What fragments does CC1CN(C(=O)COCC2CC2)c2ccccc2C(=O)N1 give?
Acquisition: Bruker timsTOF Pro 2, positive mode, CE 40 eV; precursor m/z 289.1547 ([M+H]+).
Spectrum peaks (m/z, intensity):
91.0549|6.8%, 115.0545|7.6% C9H7+, 117.0576|18.6% C8H7N+, 118.0657|100.0% C8H8N+, 131.0746|7.1% C9H9N+, 132.0459|13.2% C8H6NO+, 132.0818|80.5% C9H10N+, 134.0972|53.3% C9H12N+,
142.0659|17.5% C10H8N+, 144.0791|7.5%, 158.0590|7.3%, 159.0931|94.8% C10H11N2+, 160.0768|45.7% C10H10NO+, 171.0907|8.7%, 177.1036|66.0% C10H13N2O+, 217.0971|22.4% C12H13N2O2+
CCS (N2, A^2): 163.8
